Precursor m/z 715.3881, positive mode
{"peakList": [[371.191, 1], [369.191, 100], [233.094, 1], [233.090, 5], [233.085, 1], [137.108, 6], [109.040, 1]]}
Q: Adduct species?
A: [2M+Na]+
Q: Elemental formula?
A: C18H26N4O3
Q: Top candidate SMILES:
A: COc1cccc(OCCNC(=O)NC(C)c2c(C)nn(C)c2C)c1
Q: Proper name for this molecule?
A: 1-[2-(3-methoxyphenoxy)ethyl]-3-[1-(1,3,5-trimethyl-1H-pyrazol-4-yl)ethyl]urea
Q: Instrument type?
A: Bruker timsTOF Pro 2
Q: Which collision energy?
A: stepped 20/40/60 eV
Q: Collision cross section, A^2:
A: 258.1
